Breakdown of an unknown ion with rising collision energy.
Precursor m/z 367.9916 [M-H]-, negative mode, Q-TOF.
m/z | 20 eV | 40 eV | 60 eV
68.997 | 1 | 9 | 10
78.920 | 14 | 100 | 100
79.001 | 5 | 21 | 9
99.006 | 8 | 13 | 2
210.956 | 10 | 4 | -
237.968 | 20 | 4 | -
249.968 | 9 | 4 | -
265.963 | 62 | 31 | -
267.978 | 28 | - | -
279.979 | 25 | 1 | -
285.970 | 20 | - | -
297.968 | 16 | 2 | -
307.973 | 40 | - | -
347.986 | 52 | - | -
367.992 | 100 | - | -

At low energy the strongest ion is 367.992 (C13H11BrF4NO2-), but at high energy 78.920 (Br-) outgrows it.
1. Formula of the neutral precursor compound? C13H12BrF4NO2
2. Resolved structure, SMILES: O=C(COCC(F)(F)F)NC1CC1c1ccc(Br)c(F)c1
